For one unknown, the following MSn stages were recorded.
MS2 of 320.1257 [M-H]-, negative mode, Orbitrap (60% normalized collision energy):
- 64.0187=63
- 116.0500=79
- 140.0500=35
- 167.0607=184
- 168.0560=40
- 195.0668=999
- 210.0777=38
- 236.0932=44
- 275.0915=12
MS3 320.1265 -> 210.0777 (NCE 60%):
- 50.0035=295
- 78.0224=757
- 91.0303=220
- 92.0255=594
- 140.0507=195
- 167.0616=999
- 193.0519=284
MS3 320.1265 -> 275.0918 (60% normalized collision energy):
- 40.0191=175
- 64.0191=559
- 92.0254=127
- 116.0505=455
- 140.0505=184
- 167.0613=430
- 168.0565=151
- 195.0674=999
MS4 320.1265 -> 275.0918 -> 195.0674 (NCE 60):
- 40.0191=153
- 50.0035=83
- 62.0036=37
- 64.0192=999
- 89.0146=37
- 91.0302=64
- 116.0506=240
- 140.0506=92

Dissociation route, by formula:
C16H14N7O- -(C5H6N2O)-> C11H8N5-
C16H14N7O- -(C2H5O)-> C14H9N7- -(C3H2N3)-> C11H7N4-
1. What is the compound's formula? C16H15N7O
2. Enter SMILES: OCCn1cc(Nc2ccc3nnc(-c4ccccc4)n3n2)cn1
